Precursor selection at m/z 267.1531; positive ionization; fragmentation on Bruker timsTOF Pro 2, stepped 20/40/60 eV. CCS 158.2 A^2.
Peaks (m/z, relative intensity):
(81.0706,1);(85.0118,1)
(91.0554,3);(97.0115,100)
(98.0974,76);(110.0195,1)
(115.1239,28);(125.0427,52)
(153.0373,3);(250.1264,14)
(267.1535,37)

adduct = [M+H]+
neutral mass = 266.1453
precursor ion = C14H23N2OS+
fragments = 250.1264 C14H20NOS+; 125.0427 C7H9S+; 115.1239 C6H15N2+; 98.0974 C6H12N+; 97.0115 C5H5S+
neutral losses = H3N (ammonia) to 250.1264
formula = C14H22N2OS
rdbe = 5
groups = amide, primary amine, piperidine, thiophene
smiles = CC(Cc1cccs1)C(=O)N1CCC(N)CC1C
